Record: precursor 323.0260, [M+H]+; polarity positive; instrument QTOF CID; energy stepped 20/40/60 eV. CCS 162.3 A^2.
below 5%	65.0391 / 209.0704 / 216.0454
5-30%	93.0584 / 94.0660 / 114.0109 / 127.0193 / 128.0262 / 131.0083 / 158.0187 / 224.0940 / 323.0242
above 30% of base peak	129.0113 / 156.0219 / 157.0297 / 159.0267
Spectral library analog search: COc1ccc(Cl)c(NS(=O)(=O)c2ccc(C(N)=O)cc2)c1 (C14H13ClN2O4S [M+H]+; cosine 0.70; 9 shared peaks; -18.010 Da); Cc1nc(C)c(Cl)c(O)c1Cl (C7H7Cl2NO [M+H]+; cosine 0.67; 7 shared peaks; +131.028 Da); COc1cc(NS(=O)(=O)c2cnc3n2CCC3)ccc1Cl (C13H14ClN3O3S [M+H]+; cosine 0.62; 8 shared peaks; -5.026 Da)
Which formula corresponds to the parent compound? C14H11ClN2O3S
Give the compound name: N-(2-chloro-5-methoxyphenyl)-2-cyanobenzene-1-sulfonamide
Candidate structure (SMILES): COc1ccc(Cl)c(NS(=O)(=O)c2ccccc2C#N)c1
